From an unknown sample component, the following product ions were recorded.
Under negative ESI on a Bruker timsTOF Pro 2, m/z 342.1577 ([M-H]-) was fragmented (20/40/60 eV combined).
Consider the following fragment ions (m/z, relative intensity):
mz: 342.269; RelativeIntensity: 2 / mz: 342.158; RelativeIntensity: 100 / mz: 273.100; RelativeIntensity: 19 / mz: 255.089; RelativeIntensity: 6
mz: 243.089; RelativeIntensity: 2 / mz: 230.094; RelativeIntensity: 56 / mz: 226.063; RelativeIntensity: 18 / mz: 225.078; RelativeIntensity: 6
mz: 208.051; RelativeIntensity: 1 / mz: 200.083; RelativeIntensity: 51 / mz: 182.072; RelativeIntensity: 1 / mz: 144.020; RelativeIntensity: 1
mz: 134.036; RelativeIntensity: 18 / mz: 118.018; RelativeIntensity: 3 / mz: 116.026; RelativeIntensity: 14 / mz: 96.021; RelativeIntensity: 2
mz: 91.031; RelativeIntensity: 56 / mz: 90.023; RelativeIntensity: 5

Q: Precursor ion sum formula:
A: C17H20N5O3-
Q: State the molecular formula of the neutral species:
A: C17H21N5O3
Q: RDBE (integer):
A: 10
Q: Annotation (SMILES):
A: CC(C)c1noc(C(NC(=O)c2cc(C#N)c[nH]2)C2CCOCC2)n1
